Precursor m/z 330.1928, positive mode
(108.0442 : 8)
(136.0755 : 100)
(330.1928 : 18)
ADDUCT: [M+H]+
FORMULA: C17H23N5O2
FRAGMENTS: 136.0755 C8H10NO+, 108.0442 C6H6NO+
GROUPS: amide, tertiary amine, pyridine, pyrrolidine, pyrazole
SMILES: n1(C)nccc1C(=O)NC1CCN(Cc2ccc(OCC)nc2)C1
INSTRUMENT: Orbitrap ID-X
COLLISION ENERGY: NCE 20
